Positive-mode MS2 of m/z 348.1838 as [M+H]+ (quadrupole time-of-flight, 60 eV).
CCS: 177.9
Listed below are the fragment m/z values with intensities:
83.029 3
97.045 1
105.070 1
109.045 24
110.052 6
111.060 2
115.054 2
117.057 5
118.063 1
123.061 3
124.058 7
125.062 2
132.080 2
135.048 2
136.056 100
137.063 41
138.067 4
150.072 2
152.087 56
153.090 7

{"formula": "C17H22FN5O2", "smiles": "N1(Cc2cc(F)ccc2N(C)C)CCCC(n2cc(C(=O)O)nn2)C1"}
